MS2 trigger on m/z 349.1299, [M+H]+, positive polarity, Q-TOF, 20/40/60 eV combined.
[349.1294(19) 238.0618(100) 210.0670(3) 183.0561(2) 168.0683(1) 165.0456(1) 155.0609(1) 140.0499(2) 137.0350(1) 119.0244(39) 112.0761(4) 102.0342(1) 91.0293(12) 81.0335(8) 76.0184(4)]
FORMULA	C19H16N4O3
FRAGMENTS	238.0618 C13H8N3O2+; 119.0244 C6H3N2O+; 91.0293 C5H3N2+
SMILES	CN(Cc1ccco1)C(=O)Nc1ccc(Oc2cccc(C#N)c2)nc1
